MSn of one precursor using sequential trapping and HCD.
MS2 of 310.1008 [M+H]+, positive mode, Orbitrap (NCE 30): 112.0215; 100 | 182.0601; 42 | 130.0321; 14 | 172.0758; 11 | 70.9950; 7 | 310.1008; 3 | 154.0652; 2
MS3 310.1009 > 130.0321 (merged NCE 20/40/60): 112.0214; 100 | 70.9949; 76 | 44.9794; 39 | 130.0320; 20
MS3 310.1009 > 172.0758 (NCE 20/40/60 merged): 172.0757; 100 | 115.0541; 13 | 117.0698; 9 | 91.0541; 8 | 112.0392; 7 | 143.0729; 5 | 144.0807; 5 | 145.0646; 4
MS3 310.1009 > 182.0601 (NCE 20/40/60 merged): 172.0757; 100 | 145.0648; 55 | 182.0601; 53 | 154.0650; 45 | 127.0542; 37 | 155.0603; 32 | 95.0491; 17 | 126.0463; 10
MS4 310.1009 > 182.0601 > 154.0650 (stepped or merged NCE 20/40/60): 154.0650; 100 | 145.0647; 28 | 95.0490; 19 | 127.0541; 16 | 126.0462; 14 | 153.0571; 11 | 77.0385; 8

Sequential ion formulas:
C17H16N3OS+ -(C5H8N2S)-> C12H8NO+ -(CO)-> C11H8N+
Formula: C17H15N3OS
Smiles: Cc1nc(CNC(=O)c2cncc(-c3ccccc3)c2)cs1
Name: N-[(2-methyl-1,3-thiazol-4-yl)methyl]-5-phenylpyridine-3-carboxamide
